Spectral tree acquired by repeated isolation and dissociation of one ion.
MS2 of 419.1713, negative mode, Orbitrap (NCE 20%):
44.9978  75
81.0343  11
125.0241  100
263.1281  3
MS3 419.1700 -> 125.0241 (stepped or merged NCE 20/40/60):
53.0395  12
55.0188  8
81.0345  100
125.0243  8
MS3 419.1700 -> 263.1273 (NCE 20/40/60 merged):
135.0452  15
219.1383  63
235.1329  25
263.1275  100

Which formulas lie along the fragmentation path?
C22H27O8- -(C16H22O5)-> C6H5O3-
C22H27O8- -(C7H8O4)-> C15H19O4-
{"adduct": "[M+HCOO]-", "formula": "C21H26O6", "class": "Naphthofurans", "smiles": "C1OC(=O)C2(O)C1=CC(OC(=O)C=CC=CC=O)C1C(C)(C)CCCC12C", "name": "Ustusolate e"}
